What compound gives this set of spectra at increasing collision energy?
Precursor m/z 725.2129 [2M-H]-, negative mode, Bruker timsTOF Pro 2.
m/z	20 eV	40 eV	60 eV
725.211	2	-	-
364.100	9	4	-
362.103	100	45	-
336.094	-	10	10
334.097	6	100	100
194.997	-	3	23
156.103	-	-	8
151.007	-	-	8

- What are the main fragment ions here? 362.103 C16H17ClN5O3-
- What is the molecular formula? C16H18ClN5O3
- In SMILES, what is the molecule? C(=O)(c1ccc(-n2cnnn2)cc1Cl)N1CCCCC1CCC(=O)O
